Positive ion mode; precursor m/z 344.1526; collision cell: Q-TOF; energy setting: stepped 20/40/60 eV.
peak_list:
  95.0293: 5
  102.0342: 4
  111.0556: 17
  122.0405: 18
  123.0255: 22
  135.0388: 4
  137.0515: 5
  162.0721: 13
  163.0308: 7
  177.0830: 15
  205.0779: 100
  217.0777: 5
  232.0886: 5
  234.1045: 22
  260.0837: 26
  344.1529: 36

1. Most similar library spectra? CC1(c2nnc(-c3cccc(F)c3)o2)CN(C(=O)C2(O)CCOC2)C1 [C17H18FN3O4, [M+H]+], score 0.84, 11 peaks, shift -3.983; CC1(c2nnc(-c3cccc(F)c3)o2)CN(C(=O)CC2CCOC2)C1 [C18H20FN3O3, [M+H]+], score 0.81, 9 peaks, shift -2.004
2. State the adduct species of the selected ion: [M+H]+
3. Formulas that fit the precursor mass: C18H22N3O2P (+1.0 ppm), C15H23FN3O3P (-2.3 ppm), C17H18FN5O2 (+2.5 ppm), C10H26N5O4PS (+2.9 ppm), C16H26ClN3OS (-9.3 ppm); 51 CHNOPSFCl formulas within 10 ppm
4. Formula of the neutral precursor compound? C17H18FN5O2
5. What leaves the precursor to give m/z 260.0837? C4H8N2
6. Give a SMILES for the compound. CC1(c2nnc(-c3ccccc3F)o2)CN(C(=O)NCCCC#N)C1
7. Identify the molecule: N-(3-cyanopropyl)-3-[5-(2-fluorophenyl)-1,3,4-oxadiazol-2-yl]-3-methylazetidine-1-carboxamide
